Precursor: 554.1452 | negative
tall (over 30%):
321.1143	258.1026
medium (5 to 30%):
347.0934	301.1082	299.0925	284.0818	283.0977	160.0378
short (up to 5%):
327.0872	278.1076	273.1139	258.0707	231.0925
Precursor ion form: [M+HCOO]-. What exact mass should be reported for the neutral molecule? 509.1475. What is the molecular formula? C26H19F4N5O2. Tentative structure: Cc1cnc(-c2ccc(-c3ccc(NC(=O)Nc4cccc(C(F)(F)F)c4)cc3F)c3c2C(=O)NC3)[nH]1. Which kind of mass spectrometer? Orbitrap ID-X. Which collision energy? NCE 60.
